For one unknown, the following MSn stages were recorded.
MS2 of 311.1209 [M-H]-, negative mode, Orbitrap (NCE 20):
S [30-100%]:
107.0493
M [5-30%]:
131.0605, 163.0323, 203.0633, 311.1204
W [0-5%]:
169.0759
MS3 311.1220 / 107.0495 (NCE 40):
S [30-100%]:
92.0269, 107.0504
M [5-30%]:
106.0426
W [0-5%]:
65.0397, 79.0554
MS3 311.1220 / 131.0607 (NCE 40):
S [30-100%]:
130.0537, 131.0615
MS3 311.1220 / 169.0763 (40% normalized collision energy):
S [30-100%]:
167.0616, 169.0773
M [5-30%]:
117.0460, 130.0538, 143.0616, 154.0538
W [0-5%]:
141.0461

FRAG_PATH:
C18H19N2OS-, minus C11H12N2S gives C7H7O-
C18H19N2OS-, minus C10H12OS gives C8H7N2-
- What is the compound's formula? C18H20N2OS
- SMILES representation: Cc1cccc(OCCCSCc2nc3ccccc3[nH]2)c1
